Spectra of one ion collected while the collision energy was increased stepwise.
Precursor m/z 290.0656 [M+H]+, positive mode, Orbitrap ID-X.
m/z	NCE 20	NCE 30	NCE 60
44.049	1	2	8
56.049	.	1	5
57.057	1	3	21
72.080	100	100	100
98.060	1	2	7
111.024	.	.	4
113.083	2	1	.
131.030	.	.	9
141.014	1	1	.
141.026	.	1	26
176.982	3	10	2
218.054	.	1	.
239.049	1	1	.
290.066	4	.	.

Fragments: 72.080 C4H10N+; 57.057 C3H7N+
Formula: C12H13F2NO3S
Smiles: CN(C(=O)CS(=O)(=O)c1cc(F)ccc1F)C1CC1
